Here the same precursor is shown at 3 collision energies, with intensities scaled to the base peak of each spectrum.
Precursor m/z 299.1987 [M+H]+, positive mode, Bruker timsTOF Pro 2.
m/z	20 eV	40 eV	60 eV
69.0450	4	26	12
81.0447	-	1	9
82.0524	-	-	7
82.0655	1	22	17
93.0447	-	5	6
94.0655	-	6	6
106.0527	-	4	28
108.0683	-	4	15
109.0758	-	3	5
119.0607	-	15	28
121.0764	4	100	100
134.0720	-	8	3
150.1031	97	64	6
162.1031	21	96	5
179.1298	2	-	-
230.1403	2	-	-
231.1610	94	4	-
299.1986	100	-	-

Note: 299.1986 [C16H23N6+] is the top peak at low CE, replaced by 121.0764 [C7H9N2+] once the energy is high.
1. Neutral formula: C16H22N6
2. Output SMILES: c1c[nH]c(C2CCCN2Cc2nnc(C3CC3)n2C2CC2)n1
